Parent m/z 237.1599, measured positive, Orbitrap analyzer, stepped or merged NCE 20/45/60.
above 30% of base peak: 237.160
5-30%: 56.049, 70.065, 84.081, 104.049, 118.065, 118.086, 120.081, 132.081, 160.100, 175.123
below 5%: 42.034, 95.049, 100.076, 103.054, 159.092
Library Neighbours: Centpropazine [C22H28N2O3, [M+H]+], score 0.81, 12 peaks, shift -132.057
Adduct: [M+H]+
Formula: C13H20N2O2
Fragments: 160.100 C10H12N2+, 132.081 C9H10N+, 120.081 C8H10N+, 118.086 C5H12NO2+, 104.049 C7H6N+, 84.081 C5H10N+, 70.065 C4H8N+, 56.049 C3H6N+
Class: Organoheterocyclic compounds > Diazinanes > Piperazines
Smiles: OCC(O)CN1CCN(c2ccccc2)CC1
